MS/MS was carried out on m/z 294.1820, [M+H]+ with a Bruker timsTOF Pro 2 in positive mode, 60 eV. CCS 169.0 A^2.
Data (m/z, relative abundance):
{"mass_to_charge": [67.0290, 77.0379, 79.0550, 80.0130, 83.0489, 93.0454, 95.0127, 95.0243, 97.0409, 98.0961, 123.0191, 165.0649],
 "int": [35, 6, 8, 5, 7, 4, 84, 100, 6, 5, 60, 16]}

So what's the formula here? C15H23N3O3. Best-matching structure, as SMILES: CCCn1nc(C(=O)N(CC)CC2CCOC2)ccc1=O.
